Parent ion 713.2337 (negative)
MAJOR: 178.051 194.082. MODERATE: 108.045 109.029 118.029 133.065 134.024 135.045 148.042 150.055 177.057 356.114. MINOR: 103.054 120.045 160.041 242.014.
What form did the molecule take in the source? [2M-H]-. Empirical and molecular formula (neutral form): C19H19NO6. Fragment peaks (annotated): 356.114 C19H18NO6-; 194.082 C10H12NO3-; 178.051 C9H8NO3-; 177.057 C10H9O3-; 135.045 C8H7O2-; 133.065 C9H9O-; 118.029 C7H4NO-; 109.029 C6H5O2-. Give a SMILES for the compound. COc1cccc(C(CC(=O)O)NC(=O)C2COc3ccccc3O2)c1. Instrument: Bruker timsTOF Pro 2. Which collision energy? 60 eV. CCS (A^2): 258.8.
